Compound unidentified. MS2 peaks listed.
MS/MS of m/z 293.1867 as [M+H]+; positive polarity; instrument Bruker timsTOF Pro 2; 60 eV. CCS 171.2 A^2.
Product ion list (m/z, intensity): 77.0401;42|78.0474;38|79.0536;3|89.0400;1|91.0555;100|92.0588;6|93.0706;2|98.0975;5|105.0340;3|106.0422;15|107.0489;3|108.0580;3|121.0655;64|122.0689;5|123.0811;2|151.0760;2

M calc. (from [M+H]+): 293.1867 - 1.0073 = 292.1794 Da
Entry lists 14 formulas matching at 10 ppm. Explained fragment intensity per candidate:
C13H25FN2O4 -1.4 ppm, 18%
C16H24N2O3 +2.5 ppm, 34%
C10H25N6O2P +6.0 ppm, 24%
Note: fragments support C16H24N2O3 best. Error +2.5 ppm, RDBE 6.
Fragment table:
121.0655 C8H9O+, loss of C8H16N2O2
106.0422 C7H6O+, loss of C9H19N2O2
98.0975 C6H12N+, loss of C10H13NO3
91.0555 C7H7+, loss of C9H18N2O3; benzyl/tropylium
78.0474 C6H6+, loss of C10H19N2O3
77.0401 C6H5+, loss of C10H20N2O3; phenyl
Result: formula C16H24N2O3, SMILES C1CCCCN(C(=O)NCc2cc(OC)ccc2OC)C1
